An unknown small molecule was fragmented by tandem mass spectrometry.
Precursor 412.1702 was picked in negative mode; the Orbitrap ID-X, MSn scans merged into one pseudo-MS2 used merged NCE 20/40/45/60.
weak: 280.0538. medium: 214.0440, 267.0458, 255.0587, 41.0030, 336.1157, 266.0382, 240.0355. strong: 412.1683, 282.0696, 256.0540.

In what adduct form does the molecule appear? [M-H]-
Q: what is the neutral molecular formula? C22H27N3O3S
Putative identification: CD38 inhibitor 1
Write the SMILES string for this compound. COCCOC1CCC(Nc2cc(=O)n(C)c3ccc(-c4cncs4)cc23)CC1
